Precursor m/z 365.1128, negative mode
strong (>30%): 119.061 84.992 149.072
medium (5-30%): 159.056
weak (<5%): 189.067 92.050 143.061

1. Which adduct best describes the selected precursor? [M-H]-
2. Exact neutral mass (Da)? 366.1191
3. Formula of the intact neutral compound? C18H17F3N2O3
4. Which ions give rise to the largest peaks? 149.072 C8H9N2O-, 119.061 C7H7N2-, 84.992 CF3O-
5. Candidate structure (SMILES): O=C(CCc1ccccc1OC(F)(F)F)Nc1cnc2c(c1)COCC2
6. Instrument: Bruker timsTOF Pro 2
7. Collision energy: 60 eV
8. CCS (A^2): 187.0
